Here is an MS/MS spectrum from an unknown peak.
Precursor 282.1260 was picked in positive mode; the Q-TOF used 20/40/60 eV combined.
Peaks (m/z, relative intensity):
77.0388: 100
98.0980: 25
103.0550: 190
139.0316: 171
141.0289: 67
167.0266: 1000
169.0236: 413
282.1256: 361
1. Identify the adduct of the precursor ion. [M+H]+
2. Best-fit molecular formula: C15H20ClNO2
3. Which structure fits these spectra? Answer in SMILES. Cc1cc(Cl)c(C(=O)N2CCC(CCO)C2)cc1C
